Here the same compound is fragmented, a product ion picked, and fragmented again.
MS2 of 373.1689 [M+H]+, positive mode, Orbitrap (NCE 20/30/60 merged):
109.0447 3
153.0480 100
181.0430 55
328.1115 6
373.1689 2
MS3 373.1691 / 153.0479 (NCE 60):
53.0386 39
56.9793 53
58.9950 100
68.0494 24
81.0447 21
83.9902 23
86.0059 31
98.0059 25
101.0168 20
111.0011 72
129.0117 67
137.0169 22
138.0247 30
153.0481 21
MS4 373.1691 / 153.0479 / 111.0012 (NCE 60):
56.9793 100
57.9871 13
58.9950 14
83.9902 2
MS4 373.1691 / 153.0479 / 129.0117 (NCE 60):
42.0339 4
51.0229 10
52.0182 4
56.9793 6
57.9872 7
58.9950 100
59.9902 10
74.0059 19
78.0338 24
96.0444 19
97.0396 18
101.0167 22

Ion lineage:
C19H25N4O2S+, minus C12H16N2O2 gives C7H9N2S+, minus C3H6 gives C4H3N2S+
Question: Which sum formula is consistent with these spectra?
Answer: C19H24N4O2S
Question: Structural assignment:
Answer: N(C)(C)C(=O)C(Cc1ccccc1)NC(=O)C1CCCN1c1nccs1
Question: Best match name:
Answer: N,N-dimethyl-3-phenyl-2-{[1-(1,3-thiazol-2-yl)pyrrolidin-2-yl]formamido}propanamide
